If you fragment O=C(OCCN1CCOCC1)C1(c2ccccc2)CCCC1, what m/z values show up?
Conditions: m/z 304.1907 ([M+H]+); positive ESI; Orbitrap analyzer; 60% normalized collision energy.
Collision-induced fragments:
mz 42.0336 intensity 0.02 = C2H4N+
mz 67.0538 intensity 0.14 = C5H7+
mz 70.0647 intensity 0.08 = C4H8N+
mz 73.0279 intensity 0.09 = C3H5O2+
mz 84.0803 intensity 0.03 = C5H10N+
mz 91.0537 intensity 1.00 = C7H7+
mz 114.0908 intensity 0.20 = C6H12NO+
mz 145.1006 intensity 0.29 = C11H13+
